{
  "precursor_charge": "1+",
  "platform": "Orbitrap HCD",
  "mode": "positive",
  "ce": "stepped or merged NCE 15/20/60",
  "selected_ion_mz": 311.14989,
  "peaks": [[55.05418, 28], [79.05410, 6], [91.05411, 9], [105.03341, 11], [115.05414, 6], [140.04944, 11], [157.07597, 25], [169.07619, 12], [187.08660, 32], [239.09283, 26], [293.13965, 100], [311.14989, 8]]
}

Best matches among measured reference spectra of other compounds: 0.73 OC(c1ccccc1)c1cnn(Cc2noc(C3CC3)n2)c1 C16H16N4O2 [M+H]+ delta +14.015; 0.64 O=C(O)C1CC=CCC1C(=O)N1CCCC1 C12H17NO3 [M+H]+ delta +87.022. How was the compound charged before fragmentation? [M+H]+. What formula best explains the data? C17H18N4O2. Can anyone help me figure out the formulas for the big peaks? 293.13965 C17H17N4O+; 239.09283 C13H11N4O+; 187.08660 C11H11N2O+; 169.07619 C11H9N2+; 157.07597 C10H9N2+; 140.04944 C10H6N+; 105.03341 C7H5O+; 55.05418 C4H7+. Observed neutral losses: H2O (water) to 293.13965. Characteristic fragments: 91.05411 = benzyl/tropylium. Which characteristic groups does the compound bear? alcohol; benzene ring; pyrazole. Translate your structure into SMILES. OC(c1ccccc1)c1cnn(Cc2nc(CC3CC3)no2)c1.
